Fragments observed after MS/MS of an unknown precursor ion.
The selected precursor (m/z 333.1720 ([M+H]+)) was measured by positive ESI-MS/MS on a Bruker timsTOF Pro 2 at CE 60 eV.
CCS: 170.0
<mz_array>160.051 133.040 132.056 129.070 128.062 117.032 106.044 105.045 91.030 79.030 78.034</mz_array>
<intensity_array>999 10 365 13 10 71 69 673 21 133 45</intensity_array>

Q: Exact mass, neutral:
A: 332.1637
Q: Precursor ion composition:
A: C20H21N4O+
Q: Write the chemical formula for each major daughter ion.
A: 160.051 C8H6N3O+, 132.056 C7H6N3+, 78.034 C5H4N+
Q: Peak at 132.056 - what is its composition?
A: C7H6N3+
Q: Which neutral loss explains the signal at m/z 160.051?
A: C12H15N
Q: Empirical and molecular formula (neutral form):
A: C20H20N4O
Q: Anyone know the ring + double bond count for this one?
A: 13
Q: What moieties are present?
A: amide, benzene ring, pyrazole, pyrimidine
Q: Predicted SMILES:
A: Cc1nn2cccnc2c1C(=O)NCC1CC12CCc1ccccc12
